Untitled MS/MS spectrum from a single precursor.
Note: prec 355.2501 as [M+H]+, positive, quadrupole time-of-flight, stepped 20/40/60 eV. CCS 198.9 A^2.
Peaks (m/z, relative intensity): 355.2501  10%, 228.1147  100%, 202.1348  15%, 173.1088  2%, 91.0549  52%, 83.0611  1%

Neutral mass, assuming [M+H]+: 355.2501 - 1.0073 = 354.2428 Da.
Within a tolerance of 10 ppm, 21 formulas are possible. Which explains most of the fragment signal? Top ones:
C18H31FN4O2 -0.8 ppm, 100%
C19H35N2O2P -2.2 ppm, 100%
C21H30N4O +2.4 ppm, 100%
C20H35ClN2O -2.7 ppm, 100%
C11H28F2N10O +3.6 ppm, 100%
Candidate C21H30N4O preferred (+2.4 ppm, RDBE 9); candidates such as C18H31FN4O2 achieve the same coverage only with more heteroatom kinds.
Breaking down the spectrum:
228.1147 C13H14N3O+, loss of C8H17N
202.1348 C12H16N3+, loss of C9H15NO
91.0549 C7H7+, loss of C14H24N4O; benzyl/tropylium
Cleaved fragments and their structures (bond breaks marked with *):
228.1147 *C(=O)NCCc1nccn1Cc1ccccc1
202.1348 *NCCc1nccn1Cc1ccccc1
91.0549 *Cc1ccccc1
Final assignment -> 3-[2-(1-benzyl-1H-imidazol-2-yl)ethyl]-1-(4-ethylcyclohexyl)urea, C21H30N4O, CCC1CCC(NC(=O)NCCc2nccn2Cc2ccccc2)CC1
